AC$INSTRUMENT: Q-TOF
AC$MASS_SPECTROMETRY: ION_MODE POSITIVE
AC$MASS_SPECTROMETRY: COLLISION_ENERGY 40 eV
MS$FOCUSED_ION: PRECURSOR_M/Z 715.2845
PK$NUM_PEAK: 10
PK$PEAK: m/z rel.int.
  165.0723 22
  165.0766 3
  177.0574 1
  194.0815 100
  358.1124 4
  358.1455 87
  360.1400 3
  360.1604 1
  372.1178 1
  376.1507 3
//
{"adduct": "[2M+H]+", "neutral_mass": "357.1376", "formula": "C20H20FNO4", "fragments": "194.0815 C10H12NO3+", "smiles": "O=C(NC1CCCOc2c(F)cccc21)c1ccc2c(c1)OCCCO2"}
